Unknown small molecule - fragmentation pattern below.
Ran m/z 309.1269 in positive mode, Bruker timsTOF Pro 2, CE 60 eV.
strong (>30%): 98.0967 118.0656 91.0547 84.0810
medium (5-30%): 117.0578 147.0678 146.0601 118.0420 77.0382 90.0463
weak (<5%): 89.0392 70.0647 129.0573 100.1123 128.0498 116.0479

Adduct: [M+H]+
Formula: C15H20N2O3S
Groups: lactam, sulfonamide, benzene ring, piperidine
Name: 7-[(4-methylpiperidin-1-yl)sulfonyl]-1,2,3,4-tetrahydroisoquinolin-1-one
Smiles: C1CNC(=O)c2cc(S(=O)(=O)N3CCC(C)CC3)ccc21
